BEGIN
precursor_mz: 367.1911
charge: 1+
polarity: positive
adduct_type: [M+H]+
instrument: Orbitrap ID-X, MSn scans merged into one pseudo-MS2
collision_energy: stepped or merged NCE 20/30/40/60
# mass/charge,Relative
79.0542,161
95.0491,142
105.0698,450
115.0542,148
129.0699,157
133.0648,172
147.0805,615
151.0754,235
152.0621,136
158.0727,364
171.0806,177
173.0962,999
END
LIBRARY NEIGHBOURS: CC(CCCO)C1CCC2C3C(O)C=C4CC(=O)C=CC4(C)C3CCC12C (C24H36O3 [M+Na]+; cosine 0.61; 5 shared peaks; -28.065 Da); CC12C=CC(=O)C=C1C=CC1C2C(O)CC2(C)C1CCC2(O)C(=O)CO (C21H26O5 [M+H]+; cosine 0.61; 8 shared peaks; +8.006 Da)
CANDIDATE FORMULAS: C23H26O4 (+2.0 ppm), C21H28F2OS (+2.5 ppm), C21H31FS2 (-3.5 ppm); 28 CHNOPSFCl formulas within 5 ppm
FORMULA: C23H26O4
FRAGMENTS: 173.0962 C12H13O+, 147.0805 C10H11O+, 105.0698 C8H9+
RDBE: 11
CLASS: Pregnane steroids
SMILES: CC(=O)OCC(=O)C1=CCC2C3CCC4=CC(=O)C=CC4(C)C3=CCC12C
